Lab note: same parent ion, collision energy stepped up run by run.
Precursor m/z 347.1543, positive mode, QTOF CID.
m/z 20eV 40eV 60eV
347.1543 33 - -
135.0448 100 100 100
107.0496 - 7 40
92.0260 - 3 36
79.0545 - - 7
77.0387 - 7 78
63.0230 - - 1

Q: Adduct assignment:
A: [M+H]+
Q: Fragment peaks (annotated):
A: 135.0448 C8H7O2+; 107.0496 C7H7O+; 77.0387 C6H5+
Q: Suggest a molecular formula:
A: C17H22N4O2S
Q: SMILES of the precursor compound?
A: c1(C(=O)N2CCCN(c3nc(CC)ns3)CC2)ccc(OC)cc1
Q: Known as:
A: 1-(3-ethyl-1,2,4-thiadiazol-5-yl)-4-(4-methoxybenzoyl)-1,4-diazepane
